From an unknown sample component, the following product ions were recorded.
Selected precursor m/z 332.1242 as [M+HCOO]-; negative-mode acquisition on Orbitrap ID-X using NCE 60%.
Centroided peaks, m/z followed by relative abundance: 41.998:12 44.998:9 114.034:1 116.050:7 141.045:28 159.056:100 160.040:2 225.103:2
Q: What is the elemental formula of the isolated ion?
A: C16H18N3O5-
Q: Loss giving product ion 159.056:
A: C7H11NO4
Q: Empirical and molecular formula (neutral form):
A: C15H17N3O3
Q: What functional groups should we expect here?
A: amide, alcohol, benzene ring, indole, piperidine
Q: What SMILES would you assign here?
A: NC(=O)C1(O)CCN(C(=O)c2cccc3cc[nH]c23)CC1
